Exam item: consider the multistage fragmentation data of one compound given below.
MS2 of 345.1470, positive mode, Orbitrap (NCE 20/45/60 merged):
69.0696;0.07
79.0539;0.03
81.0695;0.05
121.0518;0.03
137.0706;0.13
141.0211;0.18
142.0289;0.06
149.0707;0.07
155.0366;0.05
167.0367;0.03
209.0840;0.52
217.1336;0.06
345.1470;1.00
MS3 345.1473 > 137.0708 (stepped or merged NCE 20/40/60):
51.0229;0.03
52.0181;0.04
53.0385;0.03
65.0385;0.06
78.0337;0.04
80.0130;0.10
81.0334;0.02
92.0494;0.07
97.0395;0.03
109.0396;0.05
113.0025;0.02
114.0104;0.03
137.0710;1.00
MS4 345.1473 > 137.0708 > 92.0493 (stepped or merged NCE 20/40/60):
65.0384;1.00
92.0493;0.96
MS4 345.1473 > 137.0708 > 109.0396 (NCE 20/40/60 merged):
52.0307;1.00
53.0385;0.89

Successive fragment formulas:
C18H22ClN4O+ -(C11H13ClN2)-> C7H9N2O+ -(CH3NO)-> C6H6N+
C18H22ClN4O+ -(C11H13ClN2)-> C7H9N2O+ -(C2H4)-> C5H5N2O+
Q: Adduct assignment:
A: [M+H]+
Q: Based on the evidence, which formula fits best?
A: C18H21ClN4O
Q: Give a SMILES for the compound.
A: O=c1ccc(C2CC2)nn1CC1CCN(c2ccncc2Cl)CC1
